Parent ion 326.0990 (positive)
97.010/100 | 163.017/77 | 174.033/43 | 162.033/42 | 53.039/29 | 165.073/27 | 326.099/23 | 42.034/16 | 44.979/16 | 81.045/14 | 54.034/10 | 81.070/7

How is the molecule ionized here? [M+H]+. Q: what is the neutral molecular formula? C14H19N3O2S2. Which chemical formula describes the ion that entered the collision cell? C14H20N3O2S2+. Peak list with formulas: 174.033 C5H8N3O2S+; 162.033 C4H8N3O2S+; 97.010 C5H5S+. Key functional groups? sulfonamide; thiophene; imidazole. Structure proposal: c1csc(C2(CNS(=O)(=O)c3cn(C)cn3)CCCC2)c1. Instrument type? Orbitrap ID-X, MSn scans merged into one pseudo-MS2. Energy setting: NCE 20/30/40/60 merged.
